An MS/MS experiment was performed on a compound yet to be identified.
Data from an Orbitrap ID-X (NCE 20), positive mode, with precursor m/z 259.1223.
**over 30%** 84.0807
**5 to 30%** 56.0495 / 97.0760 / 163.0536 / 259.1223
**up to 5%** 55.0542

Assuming [M+H]+, subtracting the adduct gives 259.1223 - 1.0073 = 258.1150 Da for the neutral.
Considering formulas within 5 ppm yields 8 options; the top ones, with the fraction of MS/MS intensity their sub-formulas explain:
C10H18N4O2S -0.1 ppm, 100%
C8H12F2N8 -1.1 ppm, 100%
C10H15F5N2 -2.0 ppm, 100%
C18H14N2 -2.6 ppm, 100%
Coverage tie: C10H18N4O2S and C18H14N2. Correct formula C10H18N4O2S, mass error -0.1 ppm, RDBE 4.
Fragment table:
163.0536 C5H11N2O2S+, loss of C5H8N2
97.0760 C5H9N2+, loss of C5H10N2O2S
84.0807 C5H10N+, loss of C5H9N3O2S; tetrahydropyridinium (piperidine type)
56.0495 C3H6N+, loss of C7H13N3O2S
Give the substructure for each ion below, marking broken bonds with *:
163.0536 *S(=O)(=O)NC1CCNCC1
84.0807 *C1CCNCC1
Taken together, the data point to Cc1c(S(=O)(=O)NC2CCNCC2)cnn1C (C10H18N4O2S).
